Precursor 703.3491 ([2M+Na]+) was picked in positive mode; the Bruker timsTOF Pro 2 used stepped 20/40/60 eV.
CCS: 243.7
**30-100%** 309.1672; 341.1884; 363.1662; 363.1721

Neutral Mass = 340.1787
Formula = C20H24N2O3
